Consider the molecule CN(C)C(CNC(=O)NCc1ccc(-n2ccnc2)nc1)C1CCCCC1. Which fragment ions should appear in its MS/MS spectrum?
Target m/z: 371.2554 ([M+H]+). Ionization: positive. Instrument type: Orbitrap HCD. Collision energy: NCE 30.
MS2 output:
58.065 (138, C3H8N+), 67.054 (22, C5H7+), 109.101 (47, C8H13+), 126.128 (120, C8H16N+), 146.071 (39, C8H8N3+), 154.159 (289, C10H20N+), 158.071 (67, C9H8N3+), 171.186 (332, C10H23N2+), 197.165 (149, C11H21N2O+), 201.077 (999, C10H9N4O+), 218.104 (41, C10H12N5O+), 224.176 (30, C12H22N3O+), 326.197 (173, C18H24N5O+), 371.255 (31, C20H31N6O+)
